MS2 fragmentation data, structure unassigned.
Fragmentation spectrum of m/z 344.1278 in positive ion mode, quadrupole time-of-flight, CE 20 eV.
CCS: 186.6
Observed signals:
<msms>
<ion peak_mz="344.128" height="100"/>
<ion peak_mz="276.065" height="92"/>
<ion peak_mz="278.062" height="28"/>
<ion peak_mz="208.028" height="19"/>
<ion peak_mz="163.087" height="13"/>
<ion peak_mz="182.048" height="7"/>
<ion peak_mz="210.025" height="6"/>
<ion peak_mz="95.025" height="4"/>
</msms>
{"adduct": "[M+H]+", "formula": "C17H18ClN5O", "groups": "amide, benzene ring, imidazole, pyrazole, aryl chloride", "smiles": "Cn1c(NC(=O)c2ccnn2C2CCCC2)nc2cc(Cl)ccc21"}
